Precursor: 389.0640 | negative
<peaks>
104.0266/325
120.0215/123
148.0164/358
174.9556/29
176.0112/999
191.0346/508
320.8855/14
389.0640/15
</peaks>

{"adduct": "[M+Cl]-", "neutral_mass": "354.0951", "candidate_formulas": "C16H18O9 (-1.4 ppm), C19H21Cl2FO (-2.1 ppm), C18H12F2N4O2 (+5.0 ppm); 56 CHNOPSFCl formulas within 5 ppm", "formula": "C16H18O9", "fragments": "191.0346 C10H7O4-, 176.0112 C9H4O4-, 148.0164 C8H4O3-", "rdbe": "8", "class": "Coumarin glycosides", "groups": "alcohol; methoxy; glycoside; benzene ring", "smiles": "COc1cc2ccc(=O)oc2cc1OC1OC(CO)C(O)C(O)C1O", "name": "Scopolin", "reported_from": "Murraya paniculata, Artemisia iwayomogi and others", "instrument": "Orbitrap ID-X, MSn scans merged into one pseudo-MS2", "collision_energy": "NCE 15/20/40/60 merged"}
